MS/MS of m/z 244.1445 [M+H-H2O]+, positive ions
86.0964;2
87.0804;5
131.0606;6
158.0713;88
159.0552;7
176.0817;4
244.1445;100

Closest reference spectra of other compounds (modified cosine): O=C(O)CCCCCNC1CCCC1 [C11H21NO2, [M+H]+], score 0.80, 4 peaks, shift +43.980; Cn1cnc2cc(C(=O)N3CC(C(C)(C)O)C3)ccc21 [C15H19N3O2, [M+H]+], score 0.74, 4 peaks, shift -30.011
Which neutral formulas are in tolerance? C14H19N3O2 (+0.2 ppm), C7H19N9S (-2.4 ppm), C9H20ClN7 (+3.5 ppm), C11H20FN3O3 (-4.1 ppm)
Identify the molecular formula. C14H19N3O2
Interpreted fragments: 176.0817 C9H10N3O+; 159.0552 C9H7N2O+; 158.0713 C9H8N3+; 131.0606 C8H7N2+; 87.0804 C5H11O+
Molecular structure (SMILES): CC(O)C(C)(C)NC(=O)Cc1cn2ccccc2n1
Instrument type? Orbitrap ID-X
Energy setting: NCE 20
